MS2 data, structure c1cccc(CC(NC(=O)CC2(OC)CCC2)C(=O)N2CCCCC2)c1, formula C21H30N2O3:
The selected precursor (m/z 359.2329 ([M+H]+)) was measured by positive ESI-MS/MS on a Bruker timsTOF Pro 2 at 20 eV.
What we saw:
mzs: [85.0652, 86.0971, 120.0814, 214.1234, 246.1493, 274.1445, 327.2077, 359.2327]
intensities: [5, 65, 30, 13, 100, 49, 2, 3]
